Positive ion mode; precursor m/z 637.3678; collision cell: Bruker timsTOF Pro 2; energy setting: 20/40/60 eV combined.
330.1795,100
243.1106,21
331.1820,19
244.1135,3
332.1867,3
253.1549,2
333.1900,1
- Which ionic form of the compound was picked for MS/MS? [2M+H]+
- Neutral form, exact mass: 318.1804
- Which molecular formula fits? C15H22N6O2
- The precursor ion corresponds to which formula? C30H45N12O4+
